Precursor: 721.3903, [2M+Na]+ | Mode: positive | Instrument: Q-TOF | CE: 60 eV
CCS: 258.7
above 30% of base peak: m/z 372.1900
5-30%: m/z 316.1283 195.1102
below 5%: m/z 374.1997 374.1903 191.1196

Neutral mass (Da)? 349.2002. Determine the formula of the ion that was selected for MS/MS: C36H54N6NaO8+. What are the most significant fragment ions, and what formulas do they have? 372.1900 C18H27N3NaO4+; 316.1283 C16H18N3O4+; 195.1102 C8H16N2NaO2+. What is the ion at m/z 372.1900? C18H27N3NaO4+. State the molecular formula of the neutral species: C18H27N3O4. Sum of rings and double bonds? 7. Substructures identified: amide, methoxy, pyridine, pyrrolidine. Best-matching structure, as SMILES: CNC(=O)C1(COC)CCCN1C(=O)c1cccnc1OCC(C)C.
